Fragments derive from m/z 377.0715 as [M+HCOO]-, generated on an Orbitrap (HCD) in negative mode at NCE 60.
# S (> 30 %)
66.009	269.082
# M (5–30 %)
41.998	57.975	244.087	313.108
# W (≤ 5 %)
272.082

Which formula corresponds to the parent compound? C18H12N4OS
Class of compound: Organoheterocyclic compounds / Pteridines and derivatives
Functional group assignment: benzene ring, pyrimidine
Connectivity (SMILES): O=c1[nH]c(=S)[nH]c2nc(-c3ccccc3)c(-c3ccccc3)nc12
Name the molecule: SCR7 pyrazine
